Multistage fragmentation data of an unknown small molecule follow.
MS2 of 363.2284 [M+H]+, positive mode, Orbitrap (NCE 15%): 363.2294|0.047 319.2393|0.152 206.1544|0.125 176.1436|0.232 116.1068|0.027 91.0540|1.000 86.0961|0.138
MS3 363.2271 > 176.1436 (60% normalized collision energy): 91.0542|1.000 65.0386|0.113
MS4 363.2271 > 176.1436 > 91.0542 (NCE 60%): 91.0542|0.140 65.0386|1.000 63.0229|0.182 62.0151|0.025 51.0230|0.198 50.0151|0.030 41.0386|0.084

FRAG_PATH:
C20H31N2O4+ -(C8H13NO4)-> C12H18N+ -(C5H11N)-> C7H7+
{"formula": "C20H30N2O4", "class": "Benzenoids / Benzene and substituted derivatives", "smiles": "CCCCC(C=O)NC(=O)C(CC(C)C)NC(=O)OCc1ccccc1", "name": "calpeptin"}
